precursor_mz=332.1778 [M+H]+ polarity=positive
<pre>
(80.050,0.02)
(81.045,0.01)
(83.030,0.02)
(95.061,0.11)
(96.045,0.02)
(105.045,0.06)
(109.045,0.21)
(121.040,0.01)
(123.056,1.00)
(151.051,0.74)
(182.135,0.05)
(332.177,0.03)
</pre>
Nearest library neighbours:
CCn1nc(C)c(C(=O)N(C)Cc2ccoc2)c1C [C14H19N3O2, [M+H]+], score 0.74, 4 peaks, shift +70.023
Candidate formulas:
C18H22FN3O2 (+2.8 ppm), C13H23ClFN7 (+5.4 ppm), C11H27F2N5S2 (+8.8 ppm), C8H26FN9S2 (-9.5 ppm); 37 CHNOPSFCl formulas within 10 ppm
Formula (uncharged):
C18H22FN3O2
Canonical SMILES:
Cc1ccc(=O)n(CC(=O)NC(Cc2ccc(F)cc2)C(C)C)n1
MS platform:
Bruker timsTOF Pro 2
Collision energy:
20/40/60 eV combined
CCS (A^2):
170.3
